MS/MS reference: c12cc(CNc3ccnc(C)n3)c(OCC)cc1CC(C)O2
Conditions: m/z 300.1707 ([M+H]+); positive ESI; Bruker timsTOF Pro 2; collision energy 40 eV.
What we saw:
91.055 | 43 C7H7+
110.072 | 19 C5H8N3+
119.050 | 23 C8H7O+
119.086 | 20 C9H11+
121.065 | 21 C8H9O+
147.081 | 100 C10H11O+
163.076 | 44 C10H11O2+
191.107 | 24 C12H15O2+
CCS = 179.6
